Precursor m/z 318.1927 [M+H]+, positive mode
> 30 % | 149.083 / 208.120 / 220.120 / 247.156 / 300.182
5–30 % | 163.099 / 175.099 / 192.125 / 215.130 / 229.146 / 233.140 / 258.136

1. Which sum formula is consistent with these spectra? C16H23N5O2
2. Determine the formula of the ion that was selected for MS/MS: C16H24N5O2+
3. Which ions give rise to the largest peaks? 300.182 C16H22N5O+; 247.156 C13H19N4O+; 220.120 C10H14N5O+
4. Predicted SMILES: CN1CCN(c2cc(N3CCC(O)(C4CC4)C3)ncn2)CC1=O
5. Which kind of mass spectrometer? Bruker timsTOF Pro 2
6. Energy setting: 40 eV
7. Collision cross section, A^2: 183.1
